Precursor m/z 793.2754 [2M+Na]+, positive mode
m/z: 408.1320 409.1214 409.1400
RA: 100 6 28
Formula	C23H19N3O3
Fragments	408.1320 C23H19N3NaO3+
Smiles	CN(C)C(=O)c1ccccc1NC(=O)c1cc(-c2ccco2)nc2ccccc12
Name	N-[2-(dimethylcarbamoyl)phenyl]-2-(furan-2-yl)quinoline-4-carboxamide
Instrument	Bruker timsTOF Pro 2
Collision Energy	60 eV
Ccs	271.7
